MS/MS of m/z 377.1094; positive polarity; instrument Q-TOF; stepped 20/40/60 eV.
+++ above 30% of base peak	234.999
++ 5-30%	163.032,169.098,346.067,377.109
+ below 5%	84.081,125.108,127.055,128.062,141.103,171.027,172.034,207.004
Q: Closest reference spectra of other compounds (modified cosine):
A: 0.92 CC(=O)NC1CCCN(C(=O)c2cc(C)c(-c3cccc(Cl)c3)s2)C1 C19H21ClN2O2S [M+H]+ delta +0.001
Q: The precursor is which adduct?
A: [M+H]+
Q: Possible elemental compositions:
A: C16H24O6S2 (+1.8 ppm), C19H21ClN2O2S (+2.4 ppm), C12H23F2N2O5PS (-3.2 ppm), C17H23ClFO4P (+3.9 ppm), C14H19ClF2N6S (-7.2 ppm); 142 CHNOPSFCl formulas within 10 ppm
Q: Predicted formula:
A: C19H21ClN2O2S
Q: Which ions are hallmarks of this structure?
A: 84.081 = tetrahydropyridinium (piperidine type)
Q: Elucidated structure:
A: CNC(=O)C1CCCN(C(=O)c2cc(C)c(-c3cccc(Cl)c3)s2)C1
